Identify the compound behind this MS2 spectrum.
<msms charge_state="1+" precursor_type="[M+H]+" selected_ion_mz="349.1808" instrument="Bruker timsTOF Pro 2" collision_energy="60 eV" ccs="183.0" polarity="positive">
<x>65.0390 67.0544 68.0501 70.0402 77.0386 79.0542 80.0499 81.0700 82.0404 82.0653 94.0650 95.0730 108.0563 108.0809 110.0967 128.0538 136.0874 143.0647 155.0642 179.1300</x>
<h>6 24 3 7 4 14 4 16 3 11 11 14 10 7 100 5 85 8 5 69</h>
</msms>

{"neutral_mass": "348.1732", "precursor_ion": "C16H25N6OS+", "fragments": "179.1300 C9H15N4+; 136.0874 C7H10N3+; 110.0967 C7H12N+", "formula": "C16H24N6OS", "rdbe": "8", "groups": "amide; tertiary amine; piperidine; thiazole", "smiles": "CCc1nc(NC(=O)CN2CCCC(Cn3cncn3)C2)sc1C"}
